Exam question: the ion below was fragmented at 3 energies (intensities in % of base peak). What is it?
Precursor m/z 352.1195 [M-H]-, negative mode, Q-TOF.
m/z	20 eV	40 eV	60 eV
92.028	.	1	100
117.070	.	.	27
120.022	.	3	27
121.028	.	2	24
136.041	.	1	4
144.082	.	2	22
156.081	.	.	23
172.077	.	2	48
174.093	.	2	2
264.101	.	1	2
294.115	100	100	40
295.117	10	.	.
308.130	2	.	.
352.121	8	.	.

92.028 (C6H4O-) becomes the base peak at high energy, while 294.115 (C18H16NO3-) holds that role at low energy.
Question: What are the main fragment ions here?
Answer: 294.115 C18H16NO3-; 172.077 C11H10NO-; 156.081 C11H10N-; 144.082 C10H10N-; 121.028 C7H5O2-; 120.022 C7H4O2-; 117.070 C9H9-; 92.028 C6H4O-
Question: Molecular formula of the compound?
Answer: C20H19NO5
Question: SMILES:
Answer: O=C(O)COc1ccc(C(=O)N2CCC3(C2)OCc2ccccc23)cc1
